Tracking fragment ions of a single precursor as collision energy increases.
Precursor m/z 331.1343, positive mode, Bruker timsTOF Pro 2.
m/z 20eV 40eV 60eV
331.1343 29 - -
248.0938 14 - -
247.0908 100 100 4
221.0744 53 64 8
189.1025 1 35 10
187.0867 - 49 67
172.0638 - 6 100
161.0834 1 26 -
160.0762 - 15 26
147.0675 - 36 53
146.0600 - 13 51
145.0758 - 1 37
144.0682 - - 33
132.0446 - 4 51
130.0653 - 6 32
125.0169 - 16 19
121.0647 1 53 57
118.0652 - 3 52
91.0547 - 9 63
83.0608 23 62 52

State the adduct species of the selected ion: [M+H]+
Label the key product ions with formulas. 247.0908 C13H15N2OS+, 221.0744 C11H13N2OS+, 189.1025 C11H13N2O+, 187.0867 C11H11N2O+, 145.0758 C9H9N2+, 144.0682 C9H8N2+, 125.0169 C5H5N2S+, 121.0647 C8H9O+
Give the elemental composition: C15H18N6OS
Enter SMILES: COc1ccc(-n2ccnc2SC(C)c2nnnn2C)c(C)c1
